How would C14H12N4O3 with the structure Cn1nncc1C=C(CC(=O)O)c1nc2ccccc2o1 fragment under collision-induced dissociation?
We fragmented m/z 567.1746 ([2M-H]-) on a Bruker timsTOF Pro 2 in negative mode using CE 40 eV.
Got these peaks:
strong (>30%): 239.094 [C13H11N4O-]
medium (5-30%): 118.030 [C7H4NO-] 184.077 211.087
weak (<5%): 182.062 183.092
Ion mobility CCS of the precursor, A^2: 230.1
